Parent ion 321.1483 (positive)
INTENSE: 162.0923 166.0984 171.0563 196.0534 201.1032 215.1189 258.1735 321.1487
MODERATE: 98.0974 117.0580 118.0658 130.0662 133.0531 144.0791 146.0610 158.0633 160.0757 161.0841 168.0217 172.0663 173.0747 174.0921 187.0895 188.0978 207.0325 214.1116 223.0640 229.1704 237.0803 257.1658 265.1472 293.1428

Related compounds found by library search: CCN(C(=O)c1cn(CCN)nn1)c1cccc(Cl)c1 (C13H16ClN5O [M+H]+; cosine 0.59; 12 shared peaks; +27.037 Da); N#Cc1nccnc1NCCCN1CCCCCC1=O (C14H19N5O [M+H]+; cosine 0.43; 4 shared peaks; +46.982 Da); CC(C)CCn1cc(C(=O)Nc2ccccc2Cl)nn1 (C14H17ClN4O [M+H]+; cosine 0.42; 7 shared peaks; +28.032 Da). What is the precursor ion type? [M+H]+. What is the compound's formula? C16H21ClN4O. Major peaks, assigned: 168.0217 C8H7ClNO+; 146.0610 C9H8NO+; 130.0662 C9H8N+; 118.0658 C8H8N+; 117.0580 C8H7N+. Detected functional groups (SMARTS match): amide, benzene ring, aryl chloride. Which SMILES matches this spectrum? CCN(C(=O)c1cn(CCC(C)C)nn1)c1ccccc1Cl. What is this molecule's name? N-(2-chlorophenyl)-N-ethyl-1-(3-methylbutyl)-1H-1,2,3-triazole-4-carboxamide. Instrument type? Bruker timsTOF Pro 2. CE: stepped 20/40/60 eV. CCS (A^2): 171.9.
